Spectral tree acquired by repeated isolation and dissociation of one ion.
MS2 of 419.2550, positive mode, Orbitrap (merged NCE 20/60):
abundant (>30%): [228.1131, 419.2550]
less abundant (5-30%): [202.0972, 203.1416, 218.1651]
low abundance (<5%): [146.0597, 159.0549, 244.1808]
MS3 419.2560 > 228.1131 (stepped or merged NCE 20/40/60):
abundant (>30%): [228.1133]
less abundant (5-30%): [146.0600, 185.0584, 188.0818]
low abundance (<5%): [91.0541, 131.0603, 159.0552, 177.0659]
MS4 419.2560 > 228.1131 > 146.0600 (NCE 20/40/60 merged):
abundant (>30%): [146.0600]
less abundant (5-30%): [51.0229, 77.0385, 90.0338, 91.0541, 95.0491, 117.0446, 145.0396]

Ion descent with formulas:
C24H31N6O+ -(C11H17N3)-> C13H14N3O+
- Precursor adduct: [M+H]+
- Formula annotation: C24H30N6O
- Elucidated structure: Cn1c(N2CCN(c3nc(C(C)(C)C)nc4c3CCC4)CC2)nc2ccccc2c1=O
